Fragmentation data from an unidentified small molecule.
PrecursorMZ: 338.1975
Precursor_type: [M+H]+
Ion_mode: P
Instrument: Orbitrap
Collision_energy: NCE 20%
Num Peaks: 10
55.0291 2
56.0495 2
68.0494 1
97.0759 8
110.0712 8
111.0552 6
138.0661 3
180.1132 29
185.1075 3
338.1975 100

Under [M+H]+, neutral M equals 338.1975 - 1.0073 = 337.1902 Da.
Note: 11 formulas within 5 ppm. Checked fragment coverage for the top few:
C19H23N5O -0.1 ppm, 100%
C11H25ClFN9 -1.0 ppm, 38%
C11H27N7O3S +1.8 ppm, 44%
C16H24FN5O2 -3.5 ppm, 100%
Rather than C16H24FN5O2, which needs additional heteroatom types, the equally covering C19H23N5O is selected (-0.1 ppm, RDBE 11).
Explained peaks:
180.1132 C9H14N3O+, loss of C10H10N2
111.0552 C5H7N2O+, loss of C14H17N3
110.0712 C5H8N3+, loss of C14H16N2O
97.0759 C5H9N2+, loss of C14H15N3O
Proposed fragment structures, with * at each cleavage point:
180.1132 *C1CN(Cc2nc(C(C)C)no2)C1
111.0552 *c1nc(C(C)C)no1
So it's CC(C)c1noc(CN2CC(n3c(C4CC4)nc4ccccc43)C2)n1, which fits C19H23N5O.
Isomers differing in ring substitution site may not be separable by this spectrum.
